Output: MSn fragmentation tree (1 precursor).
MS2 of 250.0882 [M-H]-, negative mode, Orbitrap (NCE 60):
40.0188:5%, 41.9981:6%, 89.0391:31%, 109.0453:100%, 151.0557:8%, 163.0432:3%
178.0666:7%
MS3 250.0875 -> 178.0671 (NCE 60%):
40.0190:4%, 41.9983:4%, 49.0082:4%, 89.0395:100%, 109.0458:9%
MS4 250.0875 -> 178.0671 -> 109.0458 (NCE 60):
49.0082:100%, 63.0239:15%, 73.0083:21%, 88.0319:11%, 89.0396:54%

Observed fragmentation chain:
C13H13FNO3- -(C3H4O2)-> C10H9FNO- -(C3H3NO)-> C7H6F-
Composition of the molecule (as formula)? C13H14FNO3. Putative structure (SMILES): C1CC(NC(=O)c2cc(C)cc(F)c2)(C(=O)O)C1.
